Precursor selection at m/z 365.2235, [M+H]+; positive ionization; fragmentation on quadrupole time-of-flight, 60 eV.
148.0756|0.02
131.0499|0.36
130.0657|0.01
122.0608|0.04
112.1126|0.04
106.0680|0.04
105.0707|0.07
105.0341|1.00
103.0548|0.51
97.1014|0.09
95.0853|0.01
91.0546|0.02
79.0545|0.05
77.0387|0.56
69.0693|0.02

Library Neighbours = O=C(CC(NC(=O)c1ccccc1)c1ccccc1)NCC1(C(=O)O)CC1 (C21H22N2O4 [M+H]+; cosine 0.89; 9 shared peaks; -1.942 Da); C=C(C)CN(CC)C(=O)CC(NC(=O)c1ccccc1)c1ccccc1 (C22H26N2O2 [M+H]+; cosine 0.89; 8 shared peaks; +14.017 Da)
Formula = C23H28N2O2
Fragments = 131.0499 C9H7O+; 112.1126 C7H14N+; 105.0707 C8H9+; 105.0341 C7H5O+; 103.0548 C8H7+; 97.1014 C7H13+; 79.0545 C6H7+; 77.0387 C6H5+
Smiles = c1(C(CC(=O)NC2CCCCCC2)NC(=O)c2ccccc2)ccccc1
Name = N-cycloheptyl-3-phenyl-3-(phenylformamido)propanamide
